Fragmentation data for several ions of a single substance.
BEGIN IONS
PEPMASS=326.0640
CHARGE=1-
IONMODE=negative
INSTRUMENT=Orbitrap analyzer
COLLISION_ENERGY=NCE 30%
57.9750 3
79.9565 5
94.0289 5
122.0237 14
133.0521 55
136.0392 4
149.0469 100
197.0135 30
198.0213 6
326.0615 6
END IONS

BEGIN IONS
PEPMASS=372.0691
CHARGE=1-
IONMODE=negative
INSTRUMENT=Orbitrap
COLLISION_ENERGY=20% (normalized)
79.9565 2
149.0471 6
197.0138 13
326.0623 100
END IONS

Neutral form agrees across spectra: 327.0713 from 326.0640 as [M-H]-; 327.0709 from 372.0691 as [M+HCOO]-.
Write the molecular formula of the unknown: C13H17N3O3S2
Proposed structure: CCSC1=NCCN1S(=O)(=O)c1ccc(NC(C)=O)cc1
